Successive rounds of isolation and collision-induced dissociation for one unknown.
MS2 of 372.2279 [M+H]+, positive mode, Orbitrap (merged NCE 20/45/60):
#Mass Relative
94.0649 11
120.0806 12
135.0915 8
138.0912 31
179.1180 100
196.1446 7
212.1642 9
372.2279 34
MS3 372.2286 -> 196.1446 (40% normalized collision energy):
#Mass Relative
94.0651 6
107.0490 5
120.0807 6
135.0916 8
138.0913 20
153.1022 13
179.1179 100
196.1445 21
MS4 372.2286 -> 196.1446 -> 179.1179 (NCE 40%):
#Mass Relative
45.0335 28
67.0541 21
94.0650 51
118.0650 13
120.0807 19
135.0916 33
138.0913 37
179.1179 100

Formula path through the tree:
C21H30N3O3+ -(C11H12O2)-> C10H18N3O+ -(H3N)-> C10H15N2O+
1. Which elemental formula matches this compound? C21H29N3O3
2. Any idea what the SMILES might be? Cc1nc2c(n1CCO)CCC(NC(=O)Cc1cccc(OC(C)C)c1)C2
